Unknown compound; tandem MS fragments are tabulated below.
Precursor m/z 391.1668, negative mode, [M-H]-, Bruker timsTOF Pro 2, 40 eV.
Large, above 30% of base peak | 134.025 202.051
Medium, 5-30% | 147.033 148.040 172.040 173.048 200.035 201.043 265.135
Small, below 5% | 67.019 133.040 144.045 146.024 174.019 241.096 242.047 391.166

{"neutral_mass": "392.1736", "precursor_ion": "C23H23N2O4-", "fragments": "202.051 C11H8NO3-; 200.035 C11H6NO3-; 134.025 C7H4NO2-", "formula": "C23H24N2O4", "rdbe": "13", "groups": "amide; benzene ring; furan", "smiles": "CCC(NC(=O)COc1cccc(NC(=O)c2ccco2)c1)c1ccc(C)cc1"}
